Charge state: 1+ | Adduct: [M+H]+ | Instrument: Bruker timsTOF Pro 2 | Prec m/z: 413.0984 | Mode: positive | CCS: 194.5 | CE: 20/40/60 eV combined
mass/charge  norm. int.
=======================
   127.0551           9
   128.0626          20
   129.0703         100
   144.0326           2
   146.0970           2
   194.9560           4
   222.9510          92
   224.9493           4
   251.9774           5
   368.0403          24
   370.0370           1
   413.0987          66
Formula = C20H21BrN4O
Name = 5-bromo-N-{[2-(dimethylamino)-2,3-dihydro-1H-inden-2-yl]methyl}-1H-pyrrolo[2,3-b]pyridine-3-carboxamide
Smiles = CN(C)C1(CNC(=O)c2c[nH]c3ncc(Br)cc23)Cc2ccccc2C1
